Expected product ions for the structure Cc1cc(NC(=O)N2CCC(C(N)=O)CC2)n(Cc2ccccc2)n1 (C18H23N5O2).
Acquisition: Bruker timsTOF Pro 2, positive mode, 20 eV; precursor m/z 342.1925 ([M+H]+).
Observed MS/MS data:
91.0547 128 C7H7+
112.0763 85 C6H10NO+
129.1029 355 C6H13N2O+
155.0823 27 C7H11N2O2+
214.0983 999 C12H12N3O+
342.1943 186 C18H24N5O2+
CCS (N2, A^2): 184.3
